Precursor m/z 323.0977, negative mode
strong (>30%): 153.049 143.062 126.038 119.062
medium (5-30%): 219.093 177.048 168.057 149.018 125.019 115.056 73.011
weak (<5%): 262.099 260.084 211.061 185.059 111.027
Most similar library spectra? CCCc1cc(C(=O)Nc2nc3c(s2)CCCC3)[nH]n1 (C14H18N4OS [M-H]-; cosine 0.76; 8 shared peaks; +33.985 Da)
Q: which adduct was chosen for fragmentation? [M-H]-
Formulas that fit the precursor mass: C9H18ClFN8S (+0.6 ppm), C17H16N4OS (+1.5 ppm), C12H11F3N8 (-2.8 ppm), C9H20F3N2O5P (-3.8 ppm), C9H14F6N4O2 (+8.9 ppm); 64 CHNOPSFCl formulas within 10 ppm
Which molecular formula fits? C17H16N4OS
Identify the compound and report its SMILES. O=C(Nc1nc2c(s1)CCCC2)c1cc(-c2ccccc2)[nH]n1
Chemical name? 5-phenyl-N-(4,5,6,7-tetrahydro-1,3-benzothiazol-2-yl)-1H-pyrazole-3-carboxamide
Instrument: Bruker timsTOF Pro 2
CE: 60 eV
Collision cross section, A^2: 183.7
